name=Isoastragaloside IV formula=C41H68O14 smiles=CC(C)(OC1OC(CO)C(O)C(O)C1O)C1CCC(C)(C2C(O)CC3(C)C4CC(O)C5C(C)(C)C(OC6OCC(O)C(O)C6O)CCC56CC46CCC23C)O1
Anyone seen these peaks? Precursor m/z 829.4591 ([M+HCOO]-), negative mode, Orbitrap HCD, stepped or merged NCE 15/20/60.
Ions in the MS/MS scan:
{"mz_values": [55.018, 57.034, 59.013, 71.013, 73.029, 83.013, 85.029, 87.008, 87.045, 89.024, 95.013, 99.008, 101.024, 113.024, 119.034, 161.045, 783.455], "intensity_values": [51, 45, 785, 999, 267, 139, 595, 35, 67, 315, 116, 86, 580, 359, 63, 29, 236]}
